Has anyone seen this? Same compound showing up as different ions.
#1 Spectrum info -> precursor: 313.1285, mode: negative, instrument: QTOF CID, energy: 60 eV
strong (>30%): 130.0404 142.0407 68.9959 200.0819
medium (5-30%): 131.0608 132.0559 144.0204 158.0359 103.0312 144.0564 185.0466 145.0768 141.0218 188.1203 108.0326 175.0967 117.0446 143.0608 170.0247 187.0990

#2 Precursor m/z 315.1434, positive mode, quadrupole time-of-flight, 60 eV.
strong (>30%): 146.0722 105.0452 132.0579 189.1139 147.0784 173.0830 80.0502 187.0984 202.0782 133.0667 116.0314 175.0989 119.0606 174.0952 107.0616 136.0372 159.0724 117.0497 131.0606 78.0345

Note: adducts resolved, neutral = 314.1358 from 313.1285 as [M-H]-, 314.1361 from 315.1434 as [M+H]+.
FORMULA	C14H17F3N4O
FRAGMENTS	from the [M+H]+ precursor, 189.1139 C10H13N4+, 187.0984 C10H11N4+, 136.0372 C5H5F3N+, 131.0606 C8H7N2+
NAME	5,6-diethyl-3-[3-hydroxy-3-(trifluoromethyl)pyrrolidin-1-yl]pyridazine-4-carbonitrile
SMILES	CCc1nnc(N2CCC(O)(C(F)(F)F)C2)c(C#N)c1CC
